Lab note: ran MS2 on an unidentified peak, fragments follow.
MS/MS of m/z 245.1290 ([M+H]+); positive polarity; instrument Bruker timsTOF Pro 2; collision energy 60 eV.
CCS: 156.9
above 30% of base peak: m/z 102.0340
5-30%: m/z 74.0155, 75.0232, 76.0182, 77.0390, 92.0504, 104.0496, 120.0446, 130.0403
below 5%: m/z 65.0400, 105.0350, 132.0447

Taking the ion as [M+H]+, the neutral mass is 245.1290 - 1.0073 = 244.1217 Da.
Entry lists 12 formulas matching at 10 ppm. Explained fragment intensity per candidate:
C7H16N8S -0.6 ppm, 33%
C14H16N2O2 +2.2 ppm, 91%
C11H17FN2O3 -2.4 ppm, 16%
C12H21O3P -4.5 ppm, 12%
C7H13FN8O +8.6 ppm, 45%
Most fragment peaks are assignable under C14H16N2O2, so it is kept (+2.2 ppm, RDBE 8).
Assign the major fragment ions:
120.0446 C7H6NO+, loss of C7H11NO
104.0496 C7H6N+, loss of C7H11NO2
102.0340 C7H4N+, loss of C7H13NO2
92.0504 C6H6N+, loss of C8H11NO2
77.0390 C6H5+, loss of C8H12N2O2; phenyl
75.0232 C6H3+, loss of C8H14N2O2
74.0155 C6H2+, loss of C8H15N2O2
Best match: 2-(2-cyanophenoxy)-N-cyclopentylacetamide (C14H16N2O2), SMILES N#Cc1ccccc1OCC(=O)NC1CCCC1
